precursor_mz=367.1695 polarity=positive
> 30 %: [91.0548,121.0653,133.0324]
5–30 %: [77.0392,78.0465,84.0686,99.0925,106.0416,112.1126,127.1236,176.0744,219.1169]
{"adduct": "[M+H]+", "neutral_mass": "366.1613", "candidate_formulas": "C12H25F3N2O7 (+2.3 ppm), C18H26N2O4S (+2.4 ppm), C14H25F2N4O3P (-2.8 ppm), C15H27F5O2S (-8.1 ppm), C18H23FN2O5 (+8.5 ppm); 75 CHNOPSFCl formulas within 10 ppm", "formula": "C18H26N2O4S", "precursor_ion": "C18H27N2O4S+", "fragments": "176.0744 C7H14NO2S+; 133.0324 C5H9O2S+; 121.0653 C8H9O+; 91.0548 C7H7+; 77.0392 C6H5+", "groups": "amide, sulfone, methoxy, tertiary amine, benzene ring, piperazine", "smiles": "COc1cccc(CC(=O)N2CCN(CC3CCS(=O)(=O)C3)CC2)c1", "instrument": "Bruker timsTOF Pro 2", "collision_energy": "60 eV", "ccs": "187.3"}
